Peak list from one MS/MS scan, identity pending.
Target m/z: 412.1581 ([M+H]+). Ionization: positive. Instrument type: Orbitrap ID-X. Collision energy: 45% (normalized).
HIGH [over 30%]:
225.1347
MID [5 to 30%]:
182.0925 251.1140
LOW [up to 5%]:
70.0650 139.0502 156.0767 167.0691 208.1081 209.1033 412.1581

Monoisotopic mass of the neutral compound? 411.1518
Precursor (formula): C18H21F3N5O3+
Formula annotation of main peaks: 251.1140 C11H15N4O3+, 225.1347 C10H17N4O2+, 182.0925 C8H12N3O2+
Which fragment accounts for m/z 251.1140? C11H15N4O3+
Which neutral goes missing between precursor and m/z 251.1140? C7H6F3N
Formula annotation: C18H20F3N5O3
Total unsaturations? 10
Can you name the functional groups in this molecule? methoxy, urea, benzene ring, piperazine, pyrimidine, trifluoromethyl
Suggested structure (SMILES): COc1cc(N2CCN(C(=O)Nc3cccc(C(F)(F)F)c3)CC2)nc(OC)n1
